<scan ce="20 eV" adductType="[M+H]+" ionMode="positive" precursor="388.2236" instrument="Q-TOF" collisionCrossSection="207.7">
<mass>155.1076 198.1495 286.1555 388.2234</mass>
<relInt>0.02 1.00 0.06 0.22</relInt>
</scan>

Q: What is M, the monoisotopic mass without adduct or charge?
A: 387.2158
Q: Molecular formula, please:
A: C21H29N3O4
Q: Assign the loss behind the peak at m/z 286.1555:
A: C5H10O2
Q: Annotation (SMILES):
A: COc1cc(-c2noc(CN3CCC(OCC4CCCO4)CC3)n2)ccc1C
Q: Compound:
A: 1-{[3-(3-methoxy-4-methylphenyl)-1,2,4-oxadiazol-5-yl]methyl}-4-[(oxolan-2-yl)methoxy]piperidine
